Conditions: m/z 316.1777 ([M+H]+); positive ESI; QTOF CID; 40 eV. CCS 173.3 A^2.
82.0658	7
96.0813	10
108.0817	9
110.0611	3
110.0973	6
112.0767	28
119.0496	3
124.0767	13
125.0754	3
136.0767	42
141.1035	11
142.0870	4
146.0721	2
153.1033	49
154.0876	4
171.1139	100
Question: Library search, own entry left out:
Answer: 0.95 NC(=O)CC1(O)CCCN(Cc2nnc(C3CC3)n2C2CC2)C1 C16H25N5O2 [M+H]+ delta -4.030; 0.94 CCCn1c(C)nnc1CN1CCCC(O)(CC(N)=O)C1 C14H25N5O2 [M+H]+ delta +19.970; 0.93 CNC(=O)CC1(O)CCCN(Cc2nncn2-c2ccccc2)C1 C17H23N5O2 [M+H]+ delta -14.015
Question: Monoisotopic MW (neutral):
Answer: 315.1695
Question: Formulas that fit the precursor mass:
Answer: C13H22FN5O3 (-0.8 ppm), C16H21N5O2 (+2.9 ppm), C15H26ClN3O2 (-3.0 ppm), C10H23F2N5O4 (-4.4 ppm), C11H21F4N5O (+7.0 ppm); 24 CHNOPSFCl formulas within 10 ppm
Question: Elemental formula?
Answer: C16H21N5O2
Question: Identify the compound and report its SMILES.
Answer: NC(=O)CC1(O)CCCN(Cc2nncn2-c2ccccc2)C1
